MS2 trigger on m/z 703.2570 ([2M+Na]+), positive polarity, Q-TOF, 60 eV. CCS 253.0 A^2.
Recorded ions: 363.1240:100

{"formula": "C18H17FN4O2", "rdbe": "12"}
